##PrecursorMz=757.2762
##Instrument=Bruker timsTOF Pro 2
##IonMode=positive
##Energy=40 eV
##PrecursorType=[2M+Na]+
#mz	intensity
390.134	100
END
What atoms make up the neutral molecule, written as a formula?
C19H18FN5O2
Interpreted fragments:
390.134 C19H18FN5NaO2+
